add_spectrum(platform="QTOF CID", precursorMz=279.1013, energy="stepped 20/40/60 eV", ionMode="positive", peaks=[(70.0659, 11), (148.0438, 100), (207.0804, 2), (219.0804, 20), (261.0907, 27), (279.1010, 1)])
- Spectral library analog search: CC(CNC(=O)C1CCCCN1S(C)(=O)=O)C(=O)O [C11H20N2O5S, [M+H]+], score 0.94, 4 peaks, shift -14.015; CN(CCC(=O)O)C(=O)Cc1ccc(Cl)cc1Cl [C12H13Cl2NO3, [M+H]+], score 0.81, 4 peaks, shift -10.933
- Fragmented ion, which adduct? [M+H]+
- Which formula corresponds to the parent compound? C10H18N2O5S
- Resolved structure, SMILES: O=S(C)(=O)N1CCCC1C(=O)N(C)CCC(=O)O
